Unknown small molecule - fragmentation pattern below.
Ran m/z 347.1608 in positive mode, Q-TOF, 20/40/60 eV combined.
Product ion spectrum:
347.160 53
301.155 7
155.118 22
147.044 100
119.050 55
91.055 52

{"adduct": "[M+H]+", "neutral_mass": "346.1529", "precursor_ion": "C18H23N2O5+", "fragments": "147.044 C9H7O2+, 119.050 C8H7O+, 91.055 C7H7+", "formula": "C18H22N2O5", "rdbe": "9", "groups": "carboxylic acid; amide; tertiary amine; benzene ring; piperazine", "smiles": "c12cc(C(=O)N3CCN(C4(C(=O)O)CCOC4)CC3)ccc1COC2", "name": "3-[4-(1,3-dihydro-2-benzofuran-5-carbonyl)piperazin-1-yl]oxolane-3-carboxylic acid"}
